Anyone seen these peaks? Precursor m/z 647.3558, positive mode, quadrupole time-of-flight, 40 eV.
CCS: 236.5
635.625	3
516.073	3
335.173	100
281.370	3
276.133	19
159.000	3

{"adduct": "[2M+Na]+", "formula": "C19H24N2O2"}
